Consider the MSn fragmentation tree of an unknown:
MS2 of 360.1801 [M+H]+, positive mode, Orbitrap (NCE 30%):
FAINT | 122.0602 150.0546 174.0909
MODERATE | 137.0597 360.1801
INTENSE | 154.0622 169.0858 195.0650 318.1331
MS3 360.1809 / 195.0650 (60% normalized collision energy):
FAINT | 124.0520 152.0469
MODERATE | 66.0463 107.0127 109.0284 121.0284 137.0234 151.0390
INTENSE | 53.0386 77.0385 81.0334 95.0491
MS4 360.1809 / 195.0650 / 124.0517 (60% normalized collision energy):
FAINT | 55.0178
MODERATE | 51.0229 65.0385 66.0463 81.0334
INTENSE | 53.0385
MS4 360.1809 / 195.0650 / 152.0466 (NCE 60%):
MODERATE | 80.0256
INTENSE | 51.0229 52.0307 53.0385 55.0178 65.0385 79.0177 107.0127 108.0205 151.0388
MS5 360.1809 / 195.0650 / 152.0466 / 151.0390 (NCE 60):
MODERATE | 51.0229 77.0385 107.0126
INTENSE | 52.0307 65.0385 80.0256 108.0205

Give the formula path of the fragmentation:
C20H26NO5+, minus C10H15NO gives C10H11O4+, minus C3H3O2 gives C7H8O2+
C20H26NO5+, minus C10H15NO gives C10H11O4+, minus C2H3O gives C8H8O3+, minus H gives C8H7O3+
1. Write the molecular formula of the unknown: C20H25NO5
2. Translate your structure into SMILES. COc1cc(C(=O)Nc2cc(C)c(O)cc2C(C)C)cc(OC)c1OC
